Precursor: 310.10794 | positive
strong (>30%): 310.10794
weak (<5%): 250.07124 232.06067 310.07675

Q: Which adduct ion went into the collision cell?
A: [M+H]+
Q: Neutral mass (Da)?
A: 309.1001
Q: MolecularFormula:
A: C18H15NO4
Q: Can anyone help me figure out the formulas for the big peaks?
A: 232.06067 C12H10NO4+
Q: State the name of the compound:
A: 3-benzoyl-5,7-dimethoxyquinolin-4-ol
Q: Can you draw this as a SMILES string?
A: COc1cc(OC)c2c(=O)c(C(=O)c3ccccc3)c[nH]c2c1
Q: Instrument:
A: Orbitrap ID-X
Q: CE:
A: NCE 20
